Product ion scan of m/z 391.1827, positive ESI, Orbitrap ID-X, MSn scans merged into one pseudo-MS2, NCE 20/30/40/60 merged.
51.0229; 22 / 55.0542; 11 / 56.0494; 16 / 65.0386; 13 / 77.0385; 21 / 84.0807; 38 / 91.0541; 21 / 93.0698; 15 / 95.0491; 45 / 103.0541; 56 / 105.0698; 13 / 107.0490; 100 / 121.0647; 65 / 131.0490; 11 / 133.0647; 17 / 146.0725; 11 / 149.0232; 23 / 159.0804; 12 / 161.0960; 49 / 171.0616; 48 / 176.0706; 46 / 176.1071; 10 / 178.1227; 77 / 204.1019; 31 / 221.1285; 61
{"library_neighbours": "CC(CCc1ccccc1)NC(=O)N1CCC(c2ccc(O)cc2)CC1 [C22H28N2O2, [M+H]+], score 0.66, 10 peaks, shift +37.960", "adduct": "[M+H]+", "formula": "C21H24F2N2O3", "precursor_ion": "C21H25F2N2O3+", "groups": "phenol; urea; benzene ring; piperidine", "smiles": "CC(NC(=O)N1CCC(c2ccc(O)cc2)CC1)c1cccc(OC(F)F)c1"}
